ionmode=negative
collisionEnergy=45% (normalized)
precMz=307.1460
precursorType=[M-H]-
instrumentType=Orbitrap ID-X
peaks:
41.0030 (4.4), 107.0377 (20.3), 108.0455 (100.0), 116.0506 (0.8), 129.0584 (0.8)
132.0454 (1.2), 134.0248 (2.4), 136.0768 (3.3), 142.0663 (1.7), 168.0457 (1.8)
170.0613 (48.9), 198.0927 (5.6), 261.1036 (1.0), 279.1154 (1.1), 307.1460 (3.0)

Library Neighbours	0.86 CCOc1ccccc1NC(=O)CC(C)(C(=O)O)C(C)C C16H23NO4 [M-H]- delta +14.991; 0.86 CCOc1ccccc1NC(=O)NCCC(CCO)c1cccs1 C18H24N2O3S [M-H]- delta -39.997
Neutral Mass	308.1525
Candidate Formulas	C12H20N8S (+0.4 ppm), C14H23F3N2S (-0.4 ppm), C19H20N2O2 (+2.6 ppm), C11H24N4O4S (+4.7 ppm), C13H22F2N2O4 (-4.8 ppm); 15 CHNOPSFCl formulas within 5 ppm
Formula	C19H20N2O2
Name	N-(2-ETHOXYPHENYL)-3-(1H-INDOL-4-YL)PROPANAMIDE
Smiles	CCOc1ccccc1NC(=O)CCc1cccc2[nH]ccc12
